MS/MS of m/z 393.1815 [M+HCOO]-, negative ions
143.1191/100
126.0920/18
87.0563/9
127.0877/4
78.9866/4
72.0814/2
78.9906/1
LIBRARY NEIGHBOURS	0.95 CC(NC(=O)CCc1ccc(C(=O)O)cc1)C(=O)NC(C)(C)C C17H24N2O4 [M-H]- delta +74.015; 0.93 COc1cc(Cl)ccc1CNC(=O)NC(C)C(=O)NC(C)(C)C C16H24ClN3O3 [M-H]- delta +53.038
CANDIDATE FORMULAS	C14H28N4O4S (+0.5 ppm), C10H27F2N6O3P (-5.0 ppm), C18H30ClFO3 (-9.9 ppm); 40 CHNOPSFCl formulas within 10 ppm
FORMULA	C14H28N4O4S
GROUPS	amide; sulfonamide; urea; piperidine
SMILES	CCC(C)NC(=O)C(C)NC(=O)NC1CCN(S(C)(=O)=O)CC1
INSTRUMENT	Bruker timsTOF Pro 2
COLLISION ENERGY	60 eV
CCS	190.8
